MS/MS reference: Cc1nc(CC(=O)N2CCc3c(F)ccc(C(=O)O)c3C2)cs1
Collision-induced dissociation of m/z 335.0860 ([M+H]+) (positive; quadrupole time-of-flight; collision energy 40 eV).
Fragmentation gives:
# SMALL PEAKS, ≤ 5 %
135.0605	158.0604	179.0508	161.0400	176.0709	194.0622
# MID-SIZE PEAKS, 5–30 %
70.9956	140.0169
# BIG PEAKS, > 30 %
112.0220	178.0667	196.0772
